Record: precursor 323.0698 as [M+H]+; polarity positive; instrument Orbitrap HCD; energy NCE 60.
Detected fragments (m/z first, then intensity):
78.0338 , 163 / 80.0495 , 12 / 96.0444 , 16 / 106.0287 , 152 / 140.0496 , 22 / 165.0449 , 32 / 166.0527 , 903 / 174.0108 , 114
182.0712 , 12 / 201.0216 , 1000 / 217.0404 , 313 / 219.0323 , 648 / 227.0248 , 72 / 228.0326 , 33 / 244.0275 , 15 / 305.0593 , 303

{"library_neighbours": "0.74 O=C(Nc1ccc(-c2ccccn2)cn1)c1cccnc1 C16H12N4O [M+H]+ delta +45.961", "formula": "C17H11ClN4O", "smiles": "O=C(Nc1cc(Cl)cc2c1[nH]c1cnccc12)c1cccnc1"}
